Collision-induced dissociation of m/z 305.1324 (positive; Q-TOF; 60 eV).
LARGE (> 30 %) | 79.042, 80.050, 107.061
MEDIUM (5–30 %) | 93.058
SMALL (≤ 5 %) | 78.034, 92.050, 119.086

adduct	[M+H]+
fragments	107.061 C6H7N2+; 80.050 C5H6N+; 79.042 C5H5N+
formula	C16H20N2O2S
rdbe	8
groups	sulfonamide; benzene ring; pyridine
smiles	Cc1cc(C)c(C)c(S(=O)(=O)NCc2cccnc2)c1C
name	2,3,5,6-tetramethyl-N-[(pyridin-3-yl)methyl]benzene-1-sulfonamide
